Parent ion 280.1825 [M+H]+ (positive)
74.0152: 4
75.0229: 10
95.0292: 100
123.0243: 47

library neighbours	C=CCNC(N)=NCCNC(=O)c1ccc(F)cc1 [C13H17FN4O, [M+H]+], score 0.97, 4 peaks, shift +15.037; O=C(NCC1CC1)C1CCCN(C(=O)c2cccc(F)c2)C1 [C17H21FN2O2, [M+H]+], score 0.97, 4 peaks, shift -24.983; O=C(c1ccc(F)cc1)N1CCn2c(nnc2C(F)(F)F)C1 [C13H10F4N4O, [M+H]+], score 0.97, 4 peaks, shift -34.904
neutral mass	279.1747
candidate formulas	C15H22FN3O (+1.9 ppm), C12H23F2N3O2 (-2.2 ppm), C18H21N3 (+6.0 ppm), C10H25N5O2S (+8.3 ppm); 9 CHNOPSFCl formulas within 10 ppm
formula	C15H22FN3O
fragments	123.0243 C7H4FO+, 95.0292 C6H4F+, 75.0229 C6H3+
smiles	CC(CNC(=O)c1cccc(F)c1)N1CCN(C)CC1
instrument	Bruker timsTOF Pro 2
collision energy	60 eV
ccs	164.9
